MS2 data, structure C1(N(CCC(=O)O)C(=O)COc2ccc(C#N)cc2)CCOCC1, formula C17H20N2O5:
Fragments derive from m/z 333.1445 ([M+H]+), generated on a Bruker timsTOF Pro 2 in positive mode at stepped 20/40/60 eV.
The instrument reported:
LARGE: 231.077
MEDIUM: 67.054; 83.049; 85.065; 102.034; 104.049; 112.040; 132.045; 177.067; 189.067; 249.087; 315.134; 333.145
SMALL: 77.039; 130.042; 191.083; 303.134
CCS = 184.2
